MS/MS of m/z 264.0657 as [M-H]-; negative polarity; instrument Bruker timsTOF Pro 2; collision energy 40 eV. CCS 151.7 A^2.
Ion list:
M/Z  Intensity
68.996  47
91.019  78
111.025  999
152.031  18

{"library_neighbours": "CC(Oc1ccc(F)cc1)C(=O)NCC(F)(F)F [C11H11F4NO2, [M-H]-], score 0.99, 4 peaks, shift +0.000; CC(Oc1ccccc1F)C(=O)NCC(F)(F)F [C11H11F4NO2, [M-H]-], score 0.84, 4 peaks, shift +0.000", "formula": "C11H11F4NO2", "precursor_ion": "C11H10F4NO2-", "smiles": "CC(Oc1cccc(F)c1)C(=O)NCC(F)(F)F"}
